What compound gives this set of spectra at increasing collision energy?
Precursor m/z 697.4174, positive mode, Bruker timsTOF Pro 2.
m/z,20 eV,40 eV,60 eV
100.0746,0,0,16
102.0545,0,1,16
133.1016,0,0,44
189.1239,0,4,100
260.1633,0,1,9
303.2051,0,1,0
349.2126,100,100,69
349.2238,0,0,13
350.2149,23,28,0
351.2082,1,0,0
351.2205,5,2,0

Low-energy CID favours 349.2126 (C19H29N2O4+), whereas high-energy CID favours 189.1239 (C8H17N2O3+).
Adduct: [2M+H]+
Fragments: 349.2126 C19H29N2O4+, 189.1239 C8H17N2O3+, 133.1016 C10H13+, 102.0545 C4H8NO2+, 100.0746 C5H10NO+
Formula: C19H28N2O4
Smiles: Cc1cc(C)cc(C)c1CC(=O)N1CCOC(CN(C)CC(=O)O)C1
Name: 2-[methyl({4-[2-(2,4,6-trimethylphenyl)acetyl]morpholin-2-yl}methyl)amino]acetic acid
